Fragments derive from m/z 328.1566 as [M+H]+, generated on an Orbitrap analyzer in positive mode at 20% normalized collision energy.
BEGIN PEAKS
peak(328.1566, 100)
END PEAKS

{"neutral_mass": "327.1495", "formula": "C17H18FN5O", "rdbe": "11"}
